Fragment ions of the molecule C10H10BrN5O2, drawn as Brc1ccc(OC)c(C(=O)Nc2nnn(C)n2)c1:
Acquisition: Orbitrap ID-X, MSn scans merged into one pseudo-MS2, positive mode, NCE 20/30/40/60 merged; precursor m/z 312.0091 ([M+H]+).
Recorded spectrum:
> 212.9545 100 C8H6BrO2+
> 169.9362 37 C6H3BrO+
> 63.0228 22
> 182.9553 20
> 76.0307 14 C6H4+
> 172.9597 11 C6H6BrO+
> 312.0091 10 C10H11BrN5O2+
> 78.0463 9 C6H6+
> 75.0228 7 C6H3+
> 81.0334 6
> 215.9418 5
> 94.0412 5
> 197.9310 4 C7H3BrO2+
> 154.9490 4 C6H4Br+
> 156.9647 2 C6H6Br+
